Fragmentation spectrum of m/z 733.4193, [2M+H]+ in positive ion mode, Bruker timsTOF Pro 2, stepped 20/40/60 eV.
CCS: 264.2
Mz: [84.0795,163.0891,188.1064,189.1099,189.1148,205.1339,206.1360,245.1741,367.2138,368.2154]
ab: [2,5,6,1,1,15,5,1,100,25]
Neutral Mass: 366.2056
Formula: C21H26N4O2
Rdbe: 11
Smiles: O=C(Cc1n[nH]c2c1CCCC2)NC1CCCN(C(=O)c2ccccc2)C1
